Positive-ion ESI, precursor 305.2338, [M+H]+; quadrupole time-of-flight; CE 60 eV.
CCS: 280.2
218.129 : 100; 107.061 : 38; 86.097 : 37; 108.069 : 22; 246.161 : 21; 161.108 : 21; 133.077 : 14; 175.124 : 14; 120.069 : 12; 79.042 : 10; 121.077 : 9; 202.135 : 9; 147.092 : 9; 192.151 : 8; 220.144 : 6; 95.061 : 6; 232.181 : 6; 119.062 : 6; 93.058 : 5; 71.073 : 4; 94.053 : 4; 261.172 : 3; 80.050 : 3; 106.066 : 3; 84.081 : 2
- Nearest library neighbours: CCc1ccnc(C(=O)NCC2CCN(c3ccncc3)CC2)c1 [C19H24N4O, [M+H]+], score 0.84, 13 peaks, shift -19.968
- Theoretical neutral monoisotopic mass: 304.2263
- Which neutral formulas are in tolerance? C17H28N4O (+0.7 ppm), C16H32O5 (+5.1 ppm), C10H25FN10 (+5.8 ppm); 8 CHNOPSFCl formulas within 10 ppm
- Which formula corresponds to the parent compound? C17H28N4O
- Functional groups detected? amide, tertiary amine, pyridine, piperidine
- Tentative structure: C(C)C(C(=O)NCC1CCN(c2ccncc2)CC1)N(C)C
